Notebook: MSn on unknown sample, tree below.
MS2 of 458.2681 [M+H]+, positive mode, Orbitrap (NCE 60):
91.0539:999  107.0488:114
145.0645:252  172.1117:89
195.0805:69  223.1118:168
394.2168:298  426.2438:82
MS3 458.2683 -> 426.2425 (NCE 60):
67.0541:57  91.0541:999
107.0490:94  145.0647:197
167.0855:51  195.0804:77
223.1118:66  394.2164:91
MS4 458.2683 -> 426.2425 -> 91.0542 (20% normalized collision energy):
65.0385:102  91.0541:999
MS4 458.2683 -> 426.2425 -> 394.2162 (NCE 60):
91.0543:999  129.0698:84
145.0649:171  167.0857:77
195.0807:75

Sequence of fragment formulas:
C30H36NO3+ -(CH4O)-> C29H32NO2+ -(C22H25NO2)-> C7H7+
C30H36NO3+ -(CH4O)-> C29H32NO2+ -(CH4O)-> C28H28NO+
Formula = C30H35NO3
Smiles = COC(OC)C1CCN(c2ccc(C3c4ccc(O)cc4CCC3c3ccccc3)cc2)CC1
